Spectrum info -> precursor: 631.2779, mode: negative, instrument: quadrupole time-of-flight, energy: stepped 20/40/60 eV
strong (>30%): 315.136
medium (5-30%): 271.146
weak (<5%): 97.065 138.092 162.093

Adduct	[2M-H]-
Neutral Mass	316.1423
Precursor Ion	C34H39N4O8-
Fragments	315.136 C17H19N2O4-, 271.146 C16H19N2O2-, 162.093 C10H12NO-, 138.092 C8H12NO-
Formula	C17H20N2O4
Rdbe	9
Groups	carboxylic acid; amide; benzene ring
Name	3-({2-[(3,5-dimethyl-1,2-oxazol-4-yl)methyl]propanamido}methyl)benzoic acid
Smiles	Cc1noc(C)c1CC(C)C(=O)NCc1cccc(C(=O)O)c1
